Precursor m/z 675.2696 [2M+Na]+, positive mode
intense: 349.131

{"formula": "C14H22N4O3S", "fragments": "349.131 C14H22N4NaO3S+", "instrument": "Bruker timsTOF Pro 2", "collision_energy": "40 eV", "ccs": "253.6"}
